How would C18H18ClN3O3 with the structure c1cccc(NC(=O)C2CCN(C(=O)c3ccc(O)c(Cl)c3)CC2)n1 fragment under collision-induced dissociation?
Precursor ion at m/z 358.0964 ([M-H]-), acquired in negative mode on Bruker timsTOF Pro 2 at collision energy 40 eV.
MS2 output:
> 30 %: [93.046, 204.114]
5–30 %: [126.996, 264.044]
≤ 5 %: [128.071]
